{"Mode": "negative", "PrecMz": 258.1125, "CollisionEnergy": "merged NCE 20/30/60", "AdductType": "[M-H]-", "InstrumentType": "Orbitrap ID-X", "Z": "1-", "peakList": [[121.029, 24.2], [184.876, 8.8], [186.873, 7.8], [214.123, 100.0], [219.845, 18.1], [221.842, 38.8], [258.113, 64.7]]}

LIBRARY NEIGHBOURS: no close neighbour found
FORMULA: C15H17NO3
FRAGMENTS: 214.123 C14H16NO-; 121.029 C7H5O2-
NEUTRAL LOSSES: CO2 (carbon dioxide) to 214.123
SMILES: CC1(C)C2CN(C(=O)c3ccc(C(=O)O)cc3)CC21
